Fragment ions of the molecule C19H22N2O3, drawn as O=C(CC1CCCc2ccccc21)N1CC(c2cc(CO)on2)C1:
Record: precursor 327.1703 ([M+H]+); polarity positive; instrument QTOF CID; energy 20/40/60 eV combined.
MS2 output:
[80.049]=3 <C5H6N+>
[91.054]=31 <C7H7+>
[95.060]=2 <C5H7N2+>
[108.045]=3 <C6H6NO+>
[109.076]=2 <C6H9N2+>
[115.055]=4 <C9H7+>
[116.062]=6 <C9H8+>
[126.056]=26 <C6H8NO2+>
[129.071]=6 <C10H9+>
[131.086]=100 <C10H11+>
[155.082]=94 <C7H11N2O2+>
[327.171]=56 <C19H23N2O3+>
Collision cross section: 179.0
